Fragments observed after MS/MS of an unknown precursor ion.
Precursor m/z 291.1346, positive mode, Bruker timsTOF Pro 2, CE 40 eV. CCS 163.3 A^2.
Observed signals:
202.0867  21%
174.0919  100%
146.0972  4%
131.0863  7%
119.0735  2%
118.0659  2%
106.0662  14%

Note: [M+H]+ assumed; M = 291.1346 - 1.0073 = 290.1273 Da.
Searched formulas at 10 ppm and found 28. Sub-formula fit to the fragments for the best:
C15H18N2O4 +2.3 ppm, 100%
C9H19N6O3P +5.9 ppm, 100%
C13H15FN6O -6.3 ppm, 100%
C8H15FN8O3 +7.6 ppm, 100%
Parsimony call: C15H18N2O4 (+2.3 ppm, RDBE 8) beats C9H19N6O3P, which covers the fragments equally but needs more heteroatom kinds.
Product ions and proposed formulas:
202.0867 C12H12NO2+, loss of C3H7NO2
174.0919 C11H12NO+, loss of C4H7NO3
146.0972 C10H12N+, loss of C5H7NO4
131.0863 C10H11+, loss of C5H8N2O4
106.0662 C7H8N+, loss of C8H11NO4
Annotated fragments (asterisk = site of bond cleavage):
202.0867 *C(=O)Cc1ccc(N2CCCC2=O)cc1
174.0919 *Cc1ccc(N2CCCC2=O)cc1
The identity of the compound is CC(NC(=O)Cc1ccc(N2CCCC2=O)cc1)C(=O)O, formula C15H18N2O4.
